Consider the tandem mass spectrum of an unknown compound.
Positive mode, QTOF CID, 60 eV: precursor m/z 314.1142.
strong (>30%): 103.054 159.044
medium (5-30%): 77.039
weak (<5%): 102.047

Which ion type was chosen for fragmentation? [M+H]+
Provide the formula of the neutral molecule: C16H15N3O4
In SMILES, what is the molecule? Cc1cccc2cc(C(=O)N3CCOCC3c3ncon3)oc12
